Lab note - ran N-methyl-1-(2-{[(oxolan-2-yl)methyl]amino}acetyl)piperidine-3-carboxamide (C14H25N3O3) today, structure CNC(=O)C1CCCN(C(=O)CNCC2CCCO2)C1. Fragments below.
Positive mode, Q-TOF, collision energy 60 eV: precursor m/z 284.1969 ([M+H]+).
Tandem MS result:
Product m/z = 70.0660 80.0499 83.0499 84.0817 85.0651 96.0809 112.0764 114.0921
rel_int = 314 133 105 999 109 198 205 386
CCS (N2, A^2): 167.8
